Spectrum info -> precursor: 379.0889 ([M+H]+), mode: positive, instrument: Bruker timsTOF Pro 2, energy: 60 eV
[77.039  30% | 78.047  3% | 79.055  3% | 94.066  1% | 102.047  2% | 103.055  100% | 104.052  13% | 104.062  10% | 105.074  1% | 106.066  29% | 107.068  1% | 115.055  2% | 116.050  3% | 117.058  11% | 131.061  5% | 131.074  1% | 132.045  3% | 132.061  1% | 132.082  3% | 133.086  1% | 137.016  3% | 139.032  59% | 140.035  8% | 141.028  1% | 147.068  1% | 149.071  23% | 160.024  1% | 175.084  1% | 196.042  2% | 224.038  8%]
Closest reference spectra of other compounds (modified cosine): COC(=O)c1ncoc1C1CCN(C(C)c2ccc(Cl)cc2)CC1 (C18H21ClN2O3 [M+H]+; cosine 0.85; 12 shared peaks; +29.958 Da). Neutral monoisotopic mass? 378.0805. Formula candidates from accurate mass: C18H19ClN2O3S (+3.0 ppm), C16H16ClFN6S (-3.6 ppm), C11H13ClF6N6 (+5.8 ppm), C18H22Cl2F2S (+7.6 ppm); 166 CHNOPSFCl formulas within 10 ppm. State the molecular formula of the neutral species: C18H19ClN2O3S. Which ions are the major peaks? 106.066 C7H8N+, 103.055 C8H7+, 77.039 C6H5+. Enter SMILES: c1cc(C(C)NC(=O)c2cccc(N3CCCS3(=O)=O)c2)ccc1Cl.
